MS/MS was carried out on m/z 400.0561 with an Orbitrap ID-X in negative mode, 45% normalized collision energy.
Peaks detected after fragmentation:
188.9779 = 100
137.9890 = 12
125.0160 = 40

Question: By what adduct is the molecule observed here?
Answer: [M-H]-
Question: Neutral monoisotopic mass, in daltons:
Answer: 401.0635
Question: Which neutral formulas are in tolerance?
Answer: C16H20ClN3O3S2 (-0.2 ppm), C22H9F6N (-1.4 ppm), C17H15F4N3S2 (-2.4 ppm), C24H13ClFNO2 (+3.7 ppm); 108 CHNOPSFCl formulas within 5 ppm
Question: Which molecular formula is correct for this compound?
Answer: C16H20ClN3O3S2
Question: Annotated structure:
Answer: CCN(CC)C(=O)Cc1csc(NS(=O)(=O)c2cccc(Cl)c2C)n1
